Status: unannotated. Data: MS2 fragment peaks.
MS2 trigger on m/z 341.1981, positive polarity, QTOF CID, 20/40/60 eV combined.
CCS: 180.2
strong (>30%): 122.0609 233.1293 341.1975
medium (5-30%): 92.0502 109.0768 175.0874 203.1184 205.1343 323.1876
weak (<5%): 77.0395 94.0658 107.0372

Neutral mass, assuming [M+H]+: 341.1981 - 1.0073 = 340.1908 Da.
Mass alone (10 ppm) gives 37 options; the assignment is C19H24N4O2, error +2.6 ppm, RDBE 10.
So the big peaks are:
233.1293 C13H17N2O2+, loss of C6H8N2
205.1343 C12H17N2O+, loss of C7H8N2O
203.1184 C12H15N2O+, loss of C7H10N2O
175.0874 C10H11N2O+, loss of C9H14N2O
122.0609 C7H8NO+, loss of C12H17N3O
109.0768 C6H9N2+, loss of C13H16N2O2
92.0502 C6H6N+, loss of C13H19N3O2
Substructure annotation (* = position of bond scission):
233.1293 *C(=O)C1CCCN(Cc2cccc(OC)n2)C1
205.1343 *C1CCCN(Cc2cccc(OC)n2)C1
203.1184 *C1CCCN(Cc2cccc(OC)n2)C1
122.0609 *Cc1cccc(OC)n1
Output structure COc1cccc(CN2CCCC(C(=O)Nc3cccc(C)n3)C2)n1, formula C19H24N4O2.
